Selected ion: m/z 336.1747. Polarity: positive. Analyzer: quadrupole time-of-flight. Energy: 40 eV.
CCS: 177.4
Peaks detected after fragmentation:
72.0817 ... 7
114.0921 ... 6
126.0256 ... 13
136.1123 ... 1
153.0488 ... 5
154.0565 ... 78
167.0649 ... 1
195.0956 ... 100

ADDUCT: [M+H]+
FORMULA: C17H25N3O2S
SMILES: C=CCN(C(=O)C(NC(C)=O)C(C)C)c1nc2c(s1)CCCC2
